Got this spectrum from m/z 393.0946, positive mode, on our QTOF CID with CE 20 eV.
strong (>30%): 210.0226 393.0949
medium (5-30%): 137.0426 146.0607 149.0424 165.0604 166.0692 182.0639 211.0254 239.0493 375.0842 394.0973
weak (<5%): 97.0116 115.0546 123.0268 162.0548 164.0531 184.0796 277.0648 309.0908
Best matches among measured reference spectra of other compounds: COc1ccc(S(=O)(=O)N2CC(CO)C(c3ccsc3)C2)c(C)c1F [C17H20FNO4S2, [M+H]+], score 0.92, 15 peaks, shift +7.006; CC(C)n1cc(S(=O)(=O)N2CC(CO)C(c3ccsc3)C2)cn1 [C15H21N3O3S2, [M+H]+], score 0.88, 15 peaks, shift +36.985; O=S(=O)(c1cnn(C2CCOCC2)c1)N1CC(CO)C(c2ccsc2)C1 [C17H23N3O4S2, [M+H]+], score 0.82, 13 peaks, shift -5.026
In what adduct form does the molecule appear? [M+H]+
Elemental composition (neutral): C18H20N2O4S2
Fragmentation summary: 375.0842 C18H19N2O3S2+; 210.0226 C9H8NO3S+; 182.0639 C9H12NOS+; 166.0692 C9H12NS+; 165.0604 C9H11NS+; 149.0424 C9H9S+; 146.0607 C9H8NO+; 137.0426 C8H9S+
SMILES: O=C1CCc2cc(S(=O)(=O)N3CC(CO)C(c4ccsc4)C3)ccc2N1
